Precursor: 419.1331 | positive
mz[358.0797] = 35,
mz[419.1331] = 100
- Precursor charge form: [M+H]+
- Which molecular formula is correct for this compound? C20H17F3N4O3
- Precursor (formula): C20H18F3N4O3+
- Note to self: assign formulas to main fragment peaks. 358.0797 C18H11F3N3O2+
- Chemical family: Pyrimidines and pyrimidine derivatives
- Which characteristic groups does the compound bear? amide, alcohol, aniline nitrogen, benzene ring, pyrimidine, trifluoromethyl
- Which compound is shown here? GNF-5
- Output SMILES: O=C(NCCO)c1cccc(-c2cc(Nc3ccc(OC(F)(F)F)cc3)ncn2)c1
- Instrument: Orbitrap ID-X
- Energy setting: 20% (normalized)
